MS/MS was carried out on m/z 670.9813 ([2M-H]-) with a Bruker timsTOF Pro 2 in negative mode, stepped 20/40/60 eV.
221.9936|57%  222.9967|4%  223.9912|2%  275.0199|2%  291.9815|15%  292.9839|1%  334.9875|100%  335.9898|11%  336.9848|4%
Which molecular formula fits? C12H8ClF3N2O2S
Which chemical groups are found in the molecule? amide, benzene ring, thiazole, trifluoromethyl, aryl chloride
Identify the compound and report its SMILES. O=C(NCc1csc(=O)[nH]1)c1ccc(Cl)c(C(F)(F)F)c1
